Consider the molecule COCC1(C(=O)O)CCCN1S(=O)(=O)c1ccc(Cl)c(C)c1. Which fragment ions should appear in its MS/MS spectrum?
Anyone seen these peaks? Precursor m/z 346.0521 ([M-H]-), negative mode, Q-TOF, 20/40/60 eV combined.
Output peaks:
188.9786|100 / 125.0170|35 / 270.0365|17 / 346.0535|12 / 187.9706|11 / 206.0744|5 / 141.0113|3 / 124.0081|2
